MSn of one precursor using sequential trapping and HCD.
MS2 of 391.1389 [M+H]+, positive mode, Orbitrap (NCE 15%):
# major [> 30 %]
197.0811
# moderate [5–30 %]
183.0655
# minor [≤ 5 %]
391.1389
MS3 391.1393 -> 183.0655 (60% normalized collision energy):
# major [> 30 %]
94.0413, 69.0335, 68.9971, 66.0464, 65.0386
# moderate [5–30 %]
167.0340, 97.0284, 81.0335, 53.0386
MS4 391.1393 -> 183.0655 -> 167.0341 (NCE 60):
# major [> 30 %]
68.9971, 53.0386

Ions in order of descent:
C20H23O8+ -(C11H12O4)-> C9H11O4+ -(CH4)-> C8H7O4+
Which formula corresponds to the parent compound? C20H22O8
Give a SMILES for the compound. COc1c(OC)c(O)cc2c1OC1c3cc(OC)c(OC)c(OC)c3OCC21
Compound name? challenge-224
